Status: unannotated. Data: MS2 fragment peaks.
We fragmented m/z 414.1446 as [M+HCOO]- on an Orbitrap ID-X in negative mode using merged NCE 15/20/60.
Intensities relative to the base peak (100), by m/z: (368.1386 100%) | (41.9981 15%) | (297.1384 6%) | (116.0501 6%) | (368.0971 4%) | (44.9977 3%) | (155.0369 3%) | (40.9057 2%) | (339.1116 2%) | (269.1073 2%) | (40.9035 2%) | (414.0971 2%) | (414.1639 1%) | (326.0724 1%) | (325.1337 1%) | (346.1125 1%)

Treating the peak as [M+HCOO]- leaves a neutral of 414.1446 - 44.9982 = 369.1464 Da.
Candidates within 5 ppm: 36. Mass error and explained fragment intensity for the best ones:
C16H16FN9O +0.6 ppm, 93%
C15H23N5O4S -1.8 ppm, 93%
C13H17F2N9O2 -2.5 ppm, 94%
C23H19N3O2 -3.6 ppm, 93%
Tie-break: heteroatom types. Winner C23H19N3O2 (-3.6 ppm, RDBE 16); runner-up C13H17F2N9O2 needs more element kinds.
Candidate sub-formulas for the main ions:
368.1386 C23H18N3O2-, loss of formic acid from the adduct (CH2O2)
297.1384 C21H17N2-, loss of C3H3NO4
116.0501 C8H6N-, loss of C16H14N2O4
41.9981 CNO-, loss of C23H20N2O3; cyanate
Product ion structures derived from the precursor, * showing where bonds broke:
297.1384 *C(c1c[nH]c2ccccc12)C(*)c1cn2c3c(cccc13)CCC2
116.0501 *c1c[nH]c2ccccc12
Thus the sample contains Tivantinib (C23H19N3O2), drawn as O=C1NC(=O)C(c2cn3c4c(cccc24)CCC3)C1c1c[nH]c2ccccc12.
